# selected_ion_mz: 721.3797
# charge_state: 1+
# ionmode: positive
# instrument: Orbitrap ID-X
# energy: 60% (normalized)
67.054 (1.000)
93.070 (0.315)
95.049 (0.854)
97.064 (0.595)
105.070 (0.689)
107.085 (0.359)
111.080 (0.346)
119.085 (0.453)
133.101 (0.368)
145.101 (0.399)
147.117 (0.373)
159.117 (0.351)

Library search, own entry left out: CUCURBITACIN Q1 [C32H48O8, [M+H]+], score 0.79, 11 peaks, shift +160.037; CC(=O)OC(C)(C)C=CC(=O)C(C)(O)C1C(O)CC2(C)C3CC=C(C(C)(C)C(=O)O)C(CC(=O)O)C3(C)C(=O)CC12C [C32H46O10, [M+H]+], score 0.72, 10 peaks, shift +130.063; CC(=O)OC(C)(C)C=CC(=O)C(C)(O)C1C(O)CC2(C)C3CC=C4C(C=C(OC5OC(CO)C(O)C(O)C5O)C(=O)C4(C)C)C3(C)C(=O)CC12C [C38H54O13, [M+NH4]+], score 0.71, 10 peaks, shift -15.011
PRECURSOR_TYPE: [M+H]+
Determine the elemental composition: C38H56O13
What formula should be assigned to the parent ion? C38H57O13+
Which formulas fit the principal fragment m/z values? 147.117 C11H15+, 145.101 C11H13+, 133.101 C10H13+, 119.085 C9H11+, 105.070 C8H9+, 97.064 C6H9O+, 95.049 C6H7O+, 67.054 C5H7+
What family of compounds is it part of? Steroids and steroid derivatives / Steroidal glycosides
NPClassifier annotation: Terpenoids / Triterpenoids
What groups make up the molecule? ester, ketone, alcohol, glycoside, steroid-type tetracycle
So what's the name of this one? Arvenin I
Structural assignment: CC(=O)OC(C)(C)C=CC(=O)C(C)(O)C1C(O)CC2(C)C3CC=C4C(CC(OC5OC(CO)C(O)C(O)C5O)C(=O)C4(C)C)C3(C)C(=O)CC12C
Common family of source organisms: Cucurbitaceae
